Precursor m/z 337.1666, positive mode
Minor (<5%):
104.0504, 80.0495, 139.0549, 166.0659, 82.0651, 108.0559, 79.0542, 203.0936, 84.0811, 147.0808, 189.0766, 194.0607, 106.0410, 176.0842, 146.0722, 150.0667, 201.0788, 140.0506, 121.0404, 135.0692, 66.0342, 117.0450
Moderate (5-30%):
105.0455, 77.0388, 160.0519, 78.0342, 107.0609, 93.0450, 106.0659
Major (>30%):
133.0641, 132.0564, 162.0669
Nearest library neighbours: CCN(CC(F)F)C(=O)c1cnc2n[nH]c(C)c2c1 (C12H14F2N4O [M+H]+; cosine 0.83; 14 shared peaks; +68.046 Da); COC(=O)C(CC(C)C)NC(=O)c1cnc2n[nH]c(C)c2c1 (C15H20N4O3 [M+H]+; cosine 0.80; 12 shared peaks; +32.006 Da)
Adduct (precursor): [M+H]+
What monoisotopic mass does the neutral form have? 336.1586
Formula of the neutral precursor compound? C19H20N4O2
Class-specific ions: 84.0811 = tetrahydropyridinium (piperidine type); 77.0388 = phenyl
SMILES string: Cc1[nH]nc2ncc(C(=O)N3CCC(Oc4ccccc4)CC3)cc12
Instrument: Bruker timsTOF Pro 2
Which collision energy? 60 eV
CCS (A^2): 190.8
